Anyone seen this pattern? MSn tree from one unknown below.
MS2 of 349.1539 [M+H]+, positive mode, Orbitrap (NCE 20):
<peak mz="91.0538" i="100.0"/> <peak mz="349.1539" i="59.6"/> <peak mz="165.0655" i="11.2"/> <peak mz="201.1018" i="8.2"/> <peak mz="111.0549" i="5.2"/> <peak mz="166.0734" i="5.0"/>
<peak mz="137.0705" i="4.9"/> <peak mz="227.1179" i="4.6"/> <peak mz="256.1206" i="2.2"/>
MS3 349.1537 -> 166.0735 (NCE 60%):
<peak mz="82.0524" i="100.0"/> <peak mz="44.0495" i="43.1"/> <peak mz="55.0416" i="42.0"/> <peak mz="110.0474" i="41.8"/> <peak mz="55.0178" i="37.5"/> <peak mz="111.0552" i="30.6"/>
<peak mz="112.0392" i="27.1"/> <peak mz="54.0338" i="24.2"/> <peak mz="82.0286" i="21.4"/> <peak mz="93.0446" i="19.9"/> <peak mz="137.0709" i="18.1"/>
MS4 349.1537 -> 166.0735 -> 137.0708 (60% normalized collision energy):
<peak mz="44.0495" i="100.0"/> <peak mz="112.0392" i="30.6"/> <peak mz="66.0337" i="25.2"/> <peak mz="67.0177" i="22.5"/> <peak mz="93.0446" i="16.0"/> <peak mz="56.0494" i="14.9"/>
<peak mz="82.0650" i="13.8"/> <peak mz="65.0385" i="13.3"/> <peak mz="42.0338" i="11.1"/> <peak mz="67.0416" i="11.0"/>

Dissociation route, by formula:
C21H21N2O3+ -(C13H11O)-> C8H10N2O2+ -(CHO)-> C7H9N2O+
{"formula": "C21H20N2O3", "smiles": "CC(Oc1ccccc1)C(=O)Nc1ncccc1OCc1ccccc1", "name": "N-[3-(benzyloxy)-2-pyridinyl]-2-phenoxypropanamide"}
